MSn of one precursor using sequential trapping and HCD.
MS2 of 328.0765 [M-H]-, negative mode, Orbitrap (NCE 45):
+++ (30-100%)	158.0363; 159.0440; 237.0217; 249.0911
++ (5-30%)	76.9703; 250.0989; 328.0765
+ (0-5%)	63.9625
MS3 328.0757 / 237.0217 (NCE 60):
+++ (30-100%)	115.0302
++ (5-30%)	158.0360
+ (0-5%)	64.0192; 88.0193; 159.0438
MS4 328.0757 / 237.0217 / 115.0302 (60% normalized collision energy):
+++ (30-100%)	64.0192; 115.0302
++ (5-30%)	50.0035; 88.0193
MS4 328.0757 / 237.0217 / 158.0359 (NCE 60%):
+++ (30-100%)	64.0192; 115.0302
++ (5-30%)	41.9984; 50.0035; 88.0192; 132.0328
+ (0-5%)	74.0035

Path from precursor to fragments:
C16H14N3O3S-, minus C7H7 gives C9H7N3O3S-, minus C2H4NO3S gives C7H3N2-
C16H14N3O3S-, minus C7H7 gives C9H7N3O3S-, minus CH3O2S gives C8H4N3O-
{"formula": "C16H15N3O3S", "smiles": "CS(=O)(=O)Nc1ccc2ncn(Cc3ccccc3)c(=O)c2c1"}
